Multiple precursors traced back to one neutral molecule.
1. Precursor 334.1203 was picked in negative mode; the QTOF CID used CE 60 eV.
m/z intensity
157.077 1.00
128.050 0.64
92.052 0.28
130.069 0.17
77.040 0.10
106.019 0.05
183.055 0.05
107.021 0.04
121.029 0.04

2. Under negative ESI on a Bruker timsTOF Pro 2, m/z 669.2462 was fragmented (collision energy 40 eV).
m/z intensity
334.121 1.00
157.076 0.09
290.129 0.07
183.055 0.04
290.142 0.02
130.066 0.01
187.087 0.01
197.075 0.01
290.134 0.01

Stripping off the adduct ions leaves 335.1276 from 334.1203 as [M-H]-, 335.1267 from 669.2462 as [2M-H]-.
Q: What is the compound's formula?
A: C19H17N3O3
Q: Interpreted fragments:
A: from the [2M-H]- precursor, 334.121 C19H16N3O3-; 290.129 C18H16N3O-; 183.055 C11H7N2O-; 157.076 C10H9N2-
Q: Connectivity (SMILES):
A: O=C(Cc1cnn(-c2ccccc2)c1)NCc1ccc(C(=O)O)cc1
Q: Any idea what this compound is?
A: 4-{[2-(1-phenyl-1H-pyrazol-4-yl)acetamido]methyl}benzoic acid
